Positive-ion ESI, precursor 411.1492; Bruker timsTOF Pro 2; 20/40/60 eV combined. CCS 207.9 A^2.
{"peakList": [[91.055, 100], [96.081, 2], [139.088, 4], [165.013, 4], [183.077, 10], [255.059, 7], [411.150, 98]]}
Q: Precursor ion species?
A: [M+H]+
Q: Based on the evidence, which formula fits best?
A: C21H22N4O3S
Q: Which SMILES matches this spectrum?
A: N1(C(=O)c2cc3c(C)nn(Cc4ccccc4)c3s2)CCC2COC(=O)NC2C1
